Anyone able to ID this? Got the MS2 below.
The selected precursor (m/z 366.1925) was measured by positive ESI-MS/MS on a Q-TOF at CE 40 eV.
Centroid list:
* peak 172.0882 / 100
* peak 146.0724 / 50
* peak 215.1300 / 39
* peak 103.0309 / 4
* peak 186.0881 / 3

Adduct [M+H]+ -> M = 366.1925 - 1.0073 = 365.1852 Da
Of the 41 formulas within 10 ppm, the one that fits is C20H23N5O2 (+0.1 ppm, RDBE 12).
Major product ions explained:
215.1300 C12H15N4+, loss of C8H9NO2
172.0882 C10H10N3+, loss of C10H14N2O2
146.0724 C8H8N3+, loss of C12H16N2O2
103.0309 C6H3N2+, loss of C14H21N3O2
Annotation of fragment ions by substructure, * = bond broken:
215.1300 *C(C)N1CCN(c2cc(C#N)ccn2)CC1
172.0882 *CCN(CC*)c1cc(C#N)ccn1
103.0309 *c1cc(C#N)ccn1
The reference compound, COc1ccccc1NC(=O)C(C)N1CCN(c2cc(C#N)ccn2)CC1, has the formula C20H23N5O2.
